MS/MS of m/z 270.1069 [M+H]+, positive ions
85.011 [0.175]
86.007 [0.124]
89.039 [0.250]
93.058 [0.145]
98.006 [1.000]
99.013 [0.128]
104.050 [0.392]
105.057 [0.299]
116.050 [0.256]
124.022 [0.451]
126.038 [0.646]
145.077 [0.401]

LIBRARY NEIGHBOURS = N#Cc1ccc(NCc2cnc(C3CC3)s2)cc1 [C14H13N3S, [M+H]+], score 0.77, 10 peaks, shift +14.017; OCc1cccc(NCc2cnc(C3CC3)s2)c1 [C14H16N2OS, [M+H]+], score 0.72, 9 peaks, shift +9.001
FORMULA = C15H15N3S
FRAGMENTS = 145.077 C9H9N2+, 126.038 C6H8NS+, 124.022 C6H6NS+, 116.050 C8H6N+, 105.057 C7H7N+, 104.050 C7H6N+, 98.006 C4H4NS+, 89.039 C7H5+
GROUPS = aniline nitrogen; nitrile; benzene ring; thiazole
SMILES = N#CCc1ccc(NCc2cnc(C3CC3)s2)cc1
NAME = 2-(4-{[(2-cyclopropyl-1,3-thiazol-5-yl)methyl]amino}phenyl)acetonitrile
INSTRUMENT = Bruker timsTOF Pro 2
COLLISION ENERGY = 60 eV
CCS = 161.8
